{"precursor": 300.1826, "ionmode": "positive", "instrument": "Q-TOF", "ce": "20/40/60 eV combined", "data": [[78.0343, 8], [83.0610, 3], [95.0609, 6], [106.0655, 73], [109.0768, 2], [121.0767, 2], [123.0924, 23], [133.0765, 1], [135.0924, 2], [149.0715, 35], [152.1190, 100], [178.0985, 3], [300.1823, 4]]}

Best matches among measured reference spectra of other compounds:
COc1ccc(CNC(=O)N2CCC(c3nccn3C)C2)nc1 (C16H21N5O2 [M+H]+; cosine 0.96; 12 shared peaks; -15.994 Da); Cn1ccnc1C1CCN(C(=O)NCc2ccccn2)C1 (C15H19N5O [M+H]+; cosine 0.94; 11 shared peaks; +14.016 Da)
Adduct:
[M+H]+
Anyone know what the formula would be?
C16H21N5O
What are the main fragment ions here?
152.1190 C8H14N3+, 149.0715 C8H9N2O+, 106.0655 C7H8N+
2D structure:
c1(C2CCN(C(=O)NC(C)c3ccccn3)C2)nccn1C
